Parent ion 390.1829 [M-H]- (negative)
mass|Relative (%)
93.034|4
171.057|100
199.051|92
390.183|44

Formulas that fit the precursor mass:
C12H30FN5O6S (+0.2 ppm), C23H25N3O3 (+1.5 ppm), C11H28F2N7O4P (-1.7 ppm), C20H29ClF3NO (+3.1 ppm), C13H32ClFN5O3P (-3.5 ppm); 41 CHNOPSFCl formulas within 5 ppm
State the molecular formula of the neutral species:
C23H25N3O3
Proposed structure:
C1CC(COc2ccccc2)CCN1C(=O)CCc1nc2ccccc2c(=O)[nH]1
Instrument:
Orbitrap ID-X
Which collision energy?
stepped or merged NCE 20/30/60
